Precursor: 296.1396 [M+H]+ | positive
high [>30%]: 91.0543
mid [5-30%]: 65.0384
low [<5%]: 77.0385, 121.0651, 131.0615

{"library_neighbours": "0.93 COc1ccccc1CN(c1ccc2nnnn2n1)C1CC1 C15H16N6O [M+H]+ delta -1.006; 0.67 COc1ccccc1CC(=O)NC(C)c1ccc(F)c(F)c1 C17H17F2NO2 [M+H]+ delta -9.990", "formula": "C17H17N3O2", "diagnostic_ions": "91.0543 = benzyl/tropylium, 77.0385 = phenyl", "rdbe": "11", "smiles": "COc1ccccc1CNC(=O)Cn1ncc2ccccc21", "instrument": "Bruker timsTOF Pro 2", "collision_energy": "60 eV", "ccs": "172.8"}
